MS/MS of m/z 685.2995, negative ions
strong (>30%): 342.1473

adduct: [2M-H]-
formula: C18H21N3O4
instrument: Bruker timsTOF Pro 2
collision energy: 20 eV
ccs: 260.9
